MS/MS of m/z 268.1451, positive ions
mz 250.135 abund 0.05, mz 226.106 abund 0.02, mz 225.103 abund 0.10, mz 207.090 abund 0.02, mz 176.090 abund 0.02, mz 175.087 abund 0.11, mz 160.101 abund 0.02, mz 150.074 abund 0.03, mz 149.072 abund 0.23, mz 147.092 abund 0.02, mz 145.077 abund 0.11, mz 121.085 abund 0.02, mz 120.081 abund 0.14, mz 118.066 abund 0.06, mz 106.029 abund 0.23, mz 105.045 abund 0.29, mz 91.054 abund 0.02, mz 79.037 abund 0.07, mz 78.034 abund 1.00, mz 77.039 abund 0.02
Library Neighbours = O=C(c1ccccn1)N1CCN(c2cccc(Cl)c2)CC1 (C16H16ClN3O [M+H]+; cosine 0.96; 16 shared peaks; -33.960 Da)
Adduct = [M+H]+
Formula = C16H17N3O
Precursor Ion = C16H18N3O+
Diagnostic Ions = 77.039 = phenyl
Smiles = O=C(c1ccccn1)N1CCN(c2ccccc2)CC1
Instrument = Bruker timsTOF Pro 2
Collision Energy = 40 eV
Ccs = 159.7
